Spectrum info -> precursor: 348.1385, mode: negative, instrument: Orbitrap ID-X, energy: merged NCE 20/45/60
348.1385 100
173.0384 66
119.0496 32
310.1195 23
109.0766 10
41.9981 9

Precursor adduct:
[M-H]-
Enter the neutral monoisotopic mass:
349.1460
Give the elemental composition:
C17H23N3O3S
Assign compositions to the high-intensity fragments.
173.0384 C6H9N2O2S-; 119.0496 C8H7O-; 109.0766 C6H9N2-
RDBE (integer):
8
What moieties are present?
phenol; sulfonamide; benzene ring; piperidine; pyrazole
Structural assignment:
Cc1nn(C)c(C)c1S(=O)(=O)N1CCC(c2ccc(O)cc2)CC1
